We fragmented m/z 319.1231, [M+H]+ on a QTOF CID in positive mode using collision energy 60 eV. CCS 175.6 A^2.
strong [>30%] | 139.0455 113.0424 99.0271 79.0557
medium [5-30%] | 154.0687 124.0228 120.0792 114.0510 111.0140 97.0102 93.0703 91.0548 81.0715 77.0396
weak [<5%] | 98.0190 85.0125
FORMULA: C15H18N4O2S
SMILES: CCn1cc(C#N)c(=O)n(Cc2nc(C(C)(C)C)cs2)c1=O
